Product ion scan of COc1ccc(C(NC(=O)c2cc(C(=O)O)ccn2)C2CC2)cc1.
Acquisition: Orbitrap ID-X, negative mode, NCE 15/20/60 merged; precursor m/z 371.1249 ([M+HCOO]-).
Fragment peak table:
41.998 [0.038] <CNO-> / 118.030 [0.067] <C7H4NO-> / 121.041 [0.023] <C6H5N2O-> / 122.025 [0.022] <C6H4NO2-> / 225.067 [0.022] <C13H9N2O2-> /
281.130 [0.268] <C17H17N2O2-> / 325.119 [1.000] <C18H17N2O4->
